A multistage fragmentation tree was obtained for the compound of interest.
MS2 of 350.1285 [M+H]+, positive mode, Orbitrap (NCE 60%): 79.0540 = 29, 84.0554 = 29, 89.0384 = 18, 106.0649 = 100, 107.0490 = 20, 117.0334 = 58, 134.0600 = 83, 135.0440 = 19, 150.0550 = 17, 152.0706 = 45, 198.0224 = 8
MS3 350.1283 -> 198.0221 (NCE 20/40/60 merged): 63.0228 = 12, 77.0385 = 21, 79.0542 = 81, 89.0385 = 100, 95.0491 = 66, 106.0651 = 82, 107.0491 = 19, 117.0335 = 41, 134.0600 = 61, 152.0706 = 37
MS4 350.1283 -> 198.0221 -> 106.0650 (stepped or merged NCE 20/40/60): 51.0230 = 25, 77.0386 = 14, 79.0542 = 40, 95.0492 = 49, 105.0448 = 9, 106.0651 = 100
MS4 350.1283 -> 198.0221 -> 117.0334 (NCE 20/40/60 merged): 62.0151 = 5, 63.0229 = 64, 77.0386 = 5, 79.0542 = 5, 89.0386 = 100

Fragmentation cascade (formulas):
C15H20N5O3S+ -(C7H12N4)-> C8H8NO3S+ -(CO3S)-> C7H8N+
C15H20N5O3S+ -(C7H12N4)-> C8H8NO3S+ -(H3NO2S)-> C8H5O+
FORMULA	C15H19N5O3S
SMILES	Cc1ccc(S(=O)(=O)N2CCCC2c2nncn2C)cc1C(N)=O
